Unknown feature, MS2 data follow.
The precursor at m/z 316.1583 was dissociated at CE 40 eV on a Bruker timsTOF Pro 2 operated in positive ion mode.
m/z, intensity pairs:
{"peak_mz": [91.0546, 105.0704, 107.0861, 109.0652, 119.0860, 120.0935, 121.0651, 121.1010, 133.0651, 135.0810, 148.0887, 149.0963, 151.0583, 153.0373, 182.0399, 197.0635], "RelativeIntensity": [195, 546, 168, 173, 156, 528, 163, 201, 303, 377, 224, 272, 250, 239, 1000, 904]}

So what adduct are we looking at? [M+H]+. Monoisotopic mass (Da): 315.1504. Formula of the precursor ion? C15H26NO4S+. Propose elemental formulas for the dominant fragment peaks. 197.0635 C10H13O2S+, 182.0399 C9H10O2S+, 135.0810 C9H11O+, 120.0935 C9H12+, 105.0704 C8H9+. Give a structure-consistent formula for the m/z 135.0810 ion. C9H11O+. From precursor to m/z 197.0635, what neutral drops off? C5H13NO2. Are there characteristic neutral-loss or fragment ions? 91.0546 = benzyl/tropylium. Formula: C15H25NO4S. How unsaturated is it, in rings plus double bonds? 4. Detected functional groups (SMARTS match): alcohol, sulfonamide, benzene ring. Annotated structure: CCOc1cc(C)c(C(C)C)cc1S(=O)(=O)NCCCO.
